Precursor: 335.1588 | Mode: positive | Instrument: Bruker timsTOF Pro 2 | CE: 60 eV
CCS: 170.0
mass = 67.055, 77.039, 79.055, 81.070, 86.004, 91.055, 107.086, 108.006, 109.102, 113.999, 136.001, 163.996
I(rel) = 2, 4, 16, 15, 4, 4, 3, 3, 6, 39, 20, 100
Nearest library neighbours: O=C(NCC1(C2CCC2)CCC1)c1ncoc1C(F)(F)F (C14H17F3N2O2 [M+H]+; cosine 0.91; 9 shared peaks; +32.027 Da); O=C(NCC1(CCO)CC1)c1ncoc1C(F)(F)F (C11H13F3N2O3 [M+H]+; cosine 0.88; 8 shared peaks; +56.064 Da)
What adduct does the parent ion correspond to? [M+H]+
Candidate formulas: C15H21F3N2O3 (+3.3 ppm), C11H20F2N8S (+4.6 ppm), C23H20F2 (-5.3 ppm), C18H26N2S2 (-6.6 ppm), C23H23Cl (+8.1 ppm); 50 CHNOPSFCl formulas within 10 ppm
Give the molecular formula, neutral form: C15H21F3N2O3
Identity: N-(3-ethoxy-2,2-diethylcyclobutyl)-5-(trifluoromethyl)-1,3-oxazole-4-carboxamide
Give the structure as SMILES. CCOC1CC(NC(=O)c2ncoc2C(F)(F)F)C1(CC)CC
